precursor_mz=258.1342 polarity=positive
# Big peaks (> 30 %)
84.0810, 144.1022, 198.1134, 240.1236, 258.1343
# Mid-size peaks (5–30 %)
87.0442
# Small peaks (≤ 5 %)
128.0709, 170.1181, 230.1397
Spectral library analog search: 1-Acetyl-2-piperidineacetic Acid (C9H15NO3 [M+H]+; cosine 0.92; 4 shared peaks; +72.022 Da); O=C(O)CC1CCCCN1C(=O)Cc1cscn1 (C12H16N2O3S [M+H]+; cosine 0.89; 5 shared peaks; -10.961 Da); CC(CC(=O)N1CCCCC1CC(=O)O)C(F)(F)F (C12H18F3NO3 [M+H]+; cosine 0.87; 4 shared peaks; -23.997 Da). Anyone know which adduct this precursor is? [M+H]+. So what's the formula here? C12H19NO5. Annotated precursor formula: C12H20NO5+. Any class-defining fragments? 84.0810 = tetrahydropyridinium (piperidine type). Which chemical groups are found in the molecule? carboxylic acid; amide; piperidine. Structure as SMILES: O1CCOC(C(=O)N2CCCCC2CC(=O)O)C1. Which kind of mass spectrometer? Bruker timsTOF Pro 2. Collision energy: stepped 20/40/60 eV. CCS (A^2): 151.6.
